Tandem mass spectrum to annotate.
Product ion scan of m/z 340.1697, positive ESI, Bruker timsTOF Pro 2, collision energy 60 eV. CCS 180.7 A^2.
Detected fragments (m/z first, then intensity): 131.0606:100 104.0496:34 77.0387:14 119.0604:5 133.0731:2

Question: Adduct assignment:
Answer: [M+H]+
Question: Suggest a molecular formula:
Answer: C16H25N3O3S
Question: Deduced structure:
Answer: COC(CC(C)C)CS(=O)(=O)N(C)Cc1nc2ccccc2[nH]1
